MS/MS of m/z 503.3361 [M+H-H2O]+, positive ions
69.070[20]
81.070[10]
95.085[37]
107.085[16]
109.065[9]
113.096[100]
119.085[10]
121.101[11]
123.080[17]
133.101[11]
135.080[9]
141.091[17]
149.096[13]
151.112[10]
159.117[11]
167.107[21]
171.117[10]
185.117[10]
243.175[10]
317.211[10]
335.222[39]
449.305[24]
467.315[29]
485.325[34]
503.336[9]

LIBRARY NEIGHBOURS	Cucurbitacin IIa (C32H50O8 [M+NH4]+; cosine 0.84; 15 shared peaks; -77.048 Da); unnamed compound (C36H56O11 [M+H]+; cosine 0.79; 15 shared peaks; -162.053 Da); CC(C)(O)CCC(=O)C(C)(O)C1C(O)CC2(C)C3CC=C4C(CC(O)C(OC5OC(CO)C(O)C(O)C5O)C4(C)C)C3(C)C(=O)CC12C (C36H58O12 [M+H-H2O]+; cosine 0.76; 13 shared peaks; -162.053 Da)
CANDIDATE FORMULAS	C30H48O7 (-1.2 ppm), C23H48N6O5S (-2.5 ppm), C25H50FN4O2PS (+3.4 ppm), C23H45F5N4O3 (-3.4 ppm); 50 CHNOPSFCl formulas within 5 ppm
FORMULA	C30H48O7
GROUPS	ketone, alcohol, steroid-type tetracycle
NAME	Cucurbitacin IIb
SMILES	CC(C)(O)CCC(=O)C(C)(O)C1C(O)CC2(C)C3CC=C4C(CC(O)C(O)C4(C)C)C3(C)C(=O)CC12C
REPORTED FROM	Hemsleya pengxianensis, Hemsleya macrosperma, Hemsleya graciliflora, among others
INSTRUMENT	Orbitrap ID-X
COLLISION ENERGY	merged NCE 20/30/60
